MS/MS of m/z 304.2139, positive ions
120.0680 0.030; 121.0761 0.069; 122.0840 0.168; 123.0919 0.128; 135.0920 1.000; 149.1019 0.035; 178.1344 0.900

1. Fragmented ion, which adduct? [M+H]+
2. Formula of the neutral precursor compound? C16H25N5O
3. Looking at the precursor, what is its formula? C16H26N5O+
4. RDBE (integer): 7
5. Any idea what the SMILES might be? CCCCc1noc(C(C)NCC2CCCn3ccnc32)n1
6. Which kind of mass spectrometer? Bruker timsTOF Pro 2
7. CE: 40 eV
8. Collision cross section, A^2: 173.8
